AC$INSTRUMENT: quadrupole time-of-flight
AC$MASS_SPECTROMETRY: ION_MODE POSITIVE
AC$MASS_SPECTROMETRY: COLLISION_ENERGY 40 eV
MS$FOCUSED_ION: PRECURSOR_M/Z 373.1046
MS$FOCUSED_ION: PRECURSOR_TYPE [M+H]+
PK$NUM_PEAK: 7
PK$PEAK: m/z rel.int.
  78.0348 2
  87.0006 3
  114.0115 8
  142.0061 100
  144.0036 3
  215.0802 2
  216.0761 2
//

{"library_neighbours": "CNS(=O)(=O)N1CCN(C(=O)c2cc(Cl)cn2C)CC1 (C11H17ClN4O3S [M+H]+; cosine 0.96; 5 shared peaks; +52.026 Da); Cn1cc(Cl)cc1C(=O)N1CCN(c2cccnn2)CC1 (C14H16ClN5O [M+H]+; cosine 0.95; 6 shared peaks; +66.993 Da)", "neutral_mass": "372.0965", "formula": "C16H16ClF3N4O", "precursor_ion": "C16H17ClF3N4O+", "rdbe": "9", "smiles": "Cn1cc(Cl)cc1C(=O)N1CCN(c2ccc(C(F)(F)F)cn2)CC1"}
